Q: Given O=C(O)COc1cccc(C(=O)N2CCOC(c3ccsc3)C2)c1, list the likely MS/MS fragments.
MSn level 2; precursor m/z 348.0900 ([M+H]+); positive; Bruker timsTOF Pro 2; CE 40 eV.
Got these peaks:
77.039; 4 "C6H5+" / 93.033; 8 "C6H5O+" / 105.034; 3 "C7H5O+" / 109.028; 8 / 121.029; 3 "C7H5O2+" / 123.043; 3 "C7H7O2+" / 151.039; 21 "C8H7O3+" / 179.035; 100 "C9H7O4+".
CCS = 181.1
